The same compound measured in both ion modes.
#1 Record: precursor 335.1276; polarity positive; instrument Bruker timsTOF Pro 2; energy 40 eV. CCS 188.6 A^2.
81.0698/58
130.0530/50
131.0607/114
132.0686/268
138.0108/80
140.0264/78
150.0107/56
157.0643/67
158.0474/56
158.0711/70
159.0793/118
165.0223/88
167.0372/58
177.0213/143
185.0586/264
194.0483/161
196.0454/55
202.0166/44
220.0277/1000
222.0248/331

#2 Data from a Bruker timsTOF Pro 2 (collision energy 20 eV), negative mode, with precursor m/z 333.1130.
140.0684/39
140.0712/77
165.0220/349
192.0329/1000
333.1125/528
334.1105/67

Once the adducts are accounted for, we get 334.1203 from 335.1276 as [M+H]+; 334.1203 from 333.1130 as [M-H]-.
{"formula": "C16H19ClN4O2", "fragments": "from the [M+H]+ precursor, 220.0277 C10H7ClN3O+; 194.0483 C9H9ClN3+; 177.0213 C9H6ClN2+; 158.0711 C9H8N3+; 81.0698 C6H9+", "smiles": "O=C(Nc1cnn(-c2ccccc2Cl)c1)NC1CCC(O)CC1"}
